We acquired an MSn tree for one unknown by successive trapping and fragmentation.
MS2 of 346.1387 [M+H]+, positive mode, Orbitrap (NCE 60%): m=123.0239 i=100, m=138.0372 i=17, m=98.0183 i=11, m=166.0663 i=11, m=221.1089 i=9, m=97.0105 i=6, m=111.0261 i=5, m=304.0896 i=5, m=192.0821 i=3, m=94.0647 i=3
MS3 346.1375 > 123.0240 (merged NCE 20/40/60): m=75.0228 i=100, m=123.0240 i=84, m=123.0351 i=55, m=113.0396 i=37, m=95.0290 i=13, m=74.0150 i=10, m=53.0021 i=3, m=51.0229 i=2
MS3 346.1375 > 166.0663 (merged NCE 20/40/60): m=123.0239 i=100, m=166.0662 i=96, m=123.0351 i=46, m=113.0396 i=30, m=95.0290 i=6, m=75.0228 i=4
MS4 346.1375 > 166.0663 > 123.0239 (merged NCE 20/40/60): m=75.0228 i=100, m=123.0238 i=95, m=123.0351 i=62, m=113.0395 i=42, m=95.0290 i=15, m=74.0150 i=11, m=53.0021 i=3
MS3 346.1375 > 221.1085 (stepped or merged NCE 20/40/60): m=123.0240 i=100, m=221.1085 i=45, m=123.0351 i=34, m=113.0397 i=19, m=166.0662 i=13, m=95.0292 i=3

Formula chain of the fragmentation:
C18H21FN3OS+ -(C11H17N3S)-> C7H4FO+
C18H21FN3OS+ -(C9H12N2S)-> C9H9FNO+ -(C2H5N)-> C7H4FO+
C18H21FN3OS+ -(C6H7NS)-> C12H14FN2O+
formula	C18H20FN3OS
smiles	O=C(c1ccc(F)cc1)N1CCN(Cc2nc(C3CC3)cs2)CC1
